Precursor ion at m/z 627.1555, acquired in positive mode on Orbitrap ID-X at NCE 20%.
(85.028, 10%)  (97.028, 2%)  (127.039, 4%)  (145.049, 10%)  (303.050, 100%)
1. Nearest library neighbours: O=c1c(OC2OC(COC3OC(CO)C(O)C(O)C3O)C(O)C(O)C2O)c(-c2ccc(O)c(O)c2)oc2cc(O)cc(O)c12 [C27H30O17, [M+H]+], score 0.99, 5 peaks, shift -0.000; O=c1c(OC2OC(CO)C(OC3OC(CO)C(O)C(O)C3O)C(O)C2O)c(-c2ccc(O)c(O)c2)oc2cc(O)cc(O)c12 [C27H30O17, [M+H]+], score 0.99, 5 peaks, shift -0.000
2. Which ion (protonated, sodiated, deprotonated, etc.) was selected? [M+H]+
3. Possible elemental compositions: C27H30O17 (-0.1 ppm), C25H37ClF5O4PS2 (+0.4 ppm), C17H36FO21P (+1.8 ppm), C24H42Cl2FO7PS2 (+1.8 ppm), C29H24ClN10O3P (+3.7 ppm); 557 CHNOPSFCl formulas within 5 ppm
4. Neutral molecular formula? C27H30O17
5. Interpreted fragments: 303.050 C15H11O7+, 145.049 C6H9O4+, 127.039 C6H7O3+, 85.028 C4H5O2+
6. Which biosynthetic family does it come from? Shikimates and Phenylpropanoids / Flavonoids / Flavonols
7. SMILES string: C1(O)C(CO)OC(Oc2c(-c3ccc(O)c(O)c3)oc3cc(O)cc(O)c3c2=O)C(OC2OC(CO)C(O)C(O)C2O)C1O
8. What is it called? Baimaside
